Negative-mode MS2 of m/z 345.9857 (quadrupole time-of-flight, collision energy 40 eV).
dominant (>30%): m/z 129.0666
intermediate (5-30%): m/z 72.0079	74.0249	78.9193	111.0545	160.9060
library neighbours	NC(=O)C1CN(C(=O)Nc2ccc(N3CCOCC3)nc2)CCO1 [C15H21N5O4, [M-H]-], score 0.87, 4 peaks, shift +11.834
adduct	[M-H]-
formula	C11H14BrN3O3S
fragments	160.9060 C4H2BrS-, 129.0666 C5H9N2O2-, 111.0545 C5H7N2O-, 78.9193 Br-, 74.0249 C2H4NO2-
smiles	NC(=O)C1CN(C(=O)NCc2cc(Br)cs2)CCO1
